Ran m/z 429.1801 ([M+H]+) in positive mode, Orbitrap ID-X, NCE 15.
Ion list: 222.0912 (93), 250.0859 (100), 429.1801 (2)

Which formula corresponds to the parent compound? C26H24N2O4. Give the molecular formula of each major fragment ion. 250.0859 C16H12NO2+; 222.0912 C15H12NO+. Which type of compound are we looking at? Organic acids and derivatives > Carboxylic acids and derivatives. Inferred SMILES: COC(=O)C(Cc1ccccc1)NC(=O)C(c1ccccc1)N1Cc2ccccc2C1=O.
